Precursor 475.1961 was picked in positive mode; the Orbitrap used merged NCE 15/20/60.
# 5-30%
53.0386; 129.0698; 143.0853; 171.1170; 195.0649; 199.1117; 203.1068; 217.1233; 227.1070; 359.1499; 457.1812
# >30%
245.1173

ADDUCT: [M+H]+
FORMULA: C25H30O9
SMILES: C=C1CC(OC(=O)C(=CCO)COC(=O)C(C)=CCO)C2C(=C)C(=O)OC2C2C(C)C(=O)CC12
